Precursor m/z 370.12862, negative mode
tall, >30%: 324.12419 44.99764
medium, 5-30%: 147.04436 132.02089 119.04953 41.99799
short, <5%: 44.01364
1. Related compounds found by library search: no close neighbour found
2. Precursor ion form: [M+HCOO]-
3. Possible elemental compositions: C12H21F6NS (+1.6 ppm), C11H20F5NO4 (-2.6 ppm), C19H19NO4 (-3.0 ppm); 24 CHNOPSFCl formulas within 5 ppm
4. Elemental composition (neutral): C19H19NO4
5. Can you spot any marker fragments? 41.99799 = cyanate
6. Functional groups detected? amide, alcohol, methoxy, benzene ring, furan
7. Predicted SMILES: o1c(C(=O)NCCC(O)c2ccccc2)cc2cccc(OC)c12
8. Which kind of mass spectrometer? Orbitrap ID-X
9. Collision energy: stepped or merged NCE 15/20/60
